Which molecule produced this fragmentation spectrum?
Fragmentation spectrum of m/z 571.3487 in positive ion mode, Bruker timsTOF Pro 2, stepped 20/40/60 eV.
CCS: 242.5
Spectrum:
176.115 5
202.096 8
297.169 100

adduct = [2M+Na]+
neutral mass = 274.1794
precursor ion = C30H44N8NaO2+
formula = C15H22N4O
rdbe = 7
groups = amide; pyrazole
smiles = CCC(C)n1nc(NC(=O)c2[nH]c(C)cc2C)cc1C
